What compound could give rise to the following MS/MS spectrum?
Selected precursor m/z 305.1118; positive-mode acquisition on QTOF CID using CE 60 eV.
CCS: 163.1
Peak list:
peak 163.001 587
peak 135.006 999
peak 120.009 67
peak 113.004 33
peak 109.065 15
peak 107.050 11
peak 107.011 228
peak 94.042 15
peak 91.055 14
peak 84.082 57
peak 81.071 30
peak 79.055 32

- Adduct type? [M+H]+
- MolecularFormula: C13H15F3N2O3
- Resolved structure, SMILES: CC1(C)NC(=O)CCC1NC(=O)c1ccoc1C(F)(F)F
